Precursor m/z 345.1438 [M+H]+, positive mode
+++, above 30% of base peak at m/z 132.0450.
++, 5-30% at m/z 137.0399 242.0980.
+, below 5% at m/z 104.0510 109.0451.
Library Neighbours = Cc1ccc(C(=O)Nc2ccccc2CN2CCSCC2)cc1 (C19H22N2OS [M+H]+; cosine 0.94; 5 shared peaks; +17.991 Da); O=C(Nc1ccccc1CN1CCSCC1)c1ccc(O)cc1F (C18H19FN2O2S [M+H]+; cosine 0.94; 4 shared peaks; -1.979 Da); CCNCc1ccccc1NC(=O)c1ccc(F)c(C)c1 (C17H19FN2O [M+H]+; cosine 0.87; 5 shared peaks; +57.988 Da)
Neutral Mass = 344.1359
Candidate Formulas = C19H21FN2OS (+1.9 ppm), C18H20N2O5 (-2.0 ppm), C18H26ClFOS (-3.4 ppm), C21H19F3O (-6.6 ppm); 71 CHNOPSFCl formulas within 10 ppm
Formula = C19H21FN2OS
Fragments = 242.0980 C15H13FNO+, 137.0399 C8H6FO+, 132.0450 C8H6NO+
Name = 2-fluoro-3-methyl-N-{2-[(thiomorpholin-4-yl)methyl]phenyl}benzamide
Smiles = Cc1cccc(C(=O)Nc2ccccc2CN2CCSCC2)c1F
Instrument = Bruker timsTOF Pro 2
Collision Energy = 40 eV
Ccs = 179.9
